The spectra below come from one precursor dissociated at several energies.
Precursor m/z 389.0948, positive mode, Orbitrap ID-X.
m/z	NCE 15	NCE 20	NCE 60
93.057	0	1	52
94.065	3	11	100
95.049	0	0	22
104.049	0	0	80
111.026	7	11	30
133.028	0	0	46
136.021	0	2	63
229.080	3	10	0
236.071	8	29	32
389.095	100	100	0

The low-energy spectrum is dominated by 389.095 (C22H17N2O3S+), the high-energy spectrum by 94.065 (C6H8N+).
adduct: [M+H]+
fragments: 236.071 C15H10NO2+; 136.021 C7H6NS+; 133.028 C8H5O2+; 104.049 C7H6N+; 94.065 C6H8N+; 93.057 C6H7N+
formula: C22H16N2O3S
smiles: O=C1c2ccccc2C2(O)N(c3ccccc3)C(=S)N(c3ccccc3)C12O
